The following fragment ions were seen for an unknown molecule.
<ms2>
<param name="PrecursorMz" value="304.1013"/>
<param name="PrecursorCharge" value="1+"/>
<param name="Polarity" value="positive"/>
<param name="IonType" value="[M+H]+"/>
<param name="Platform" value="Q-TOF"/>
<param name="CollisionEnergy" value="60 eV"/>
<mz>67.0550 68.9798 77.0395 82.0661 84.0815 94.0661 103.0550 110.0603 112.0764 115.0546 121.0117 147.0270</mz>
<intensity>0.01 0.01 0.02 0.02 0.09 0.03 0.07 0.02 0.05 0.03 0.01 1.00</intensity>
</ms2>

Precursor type [M+H]+; M(neutral) = 304.1013 - 1.0073 = 303.0940 Da.
Formula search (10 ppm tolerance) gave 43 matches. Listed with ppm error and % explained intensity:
C13H18FNO4S -0.1 ppm, 100%
C9H17N7OS2 +1.4 ppm, 100%
C16H17NO3S +3.7 ppm, 100%
C11H18ClN5OS +6.5 ppm, 100%
C10H18N5O2PS +7.1 ppm, 100%
Tie-break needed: C16H17NO3S = C9H17N7OS2 on fragment coverage. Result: C16H17NO3S (+3.7 ppm, RDBE 9).
Fragment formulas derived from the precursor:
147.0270 C9H7S+, loss of C7H11NO3
112.0764 C6H10NO+, loss of C10H8O2S
94.0661 C6H8N+, loss of C10H10O3S
84.0815 C5H10N+, loss of C11H8O3S; tetrahydropyridinium (piperidine type)
Fragmentation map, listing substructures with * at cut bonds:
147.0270 *Cc1csc2ccccc12
84.0815 *C1CCN(*)CC1
Confirmed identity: 1-[2-(1-benzothiophen-3-yl)acetyl]piperidine-4-carboxylic acid, C16H17NO3S, O=C(O)C1CCN(C(=O)Cc2csc3ccccc23)CC1
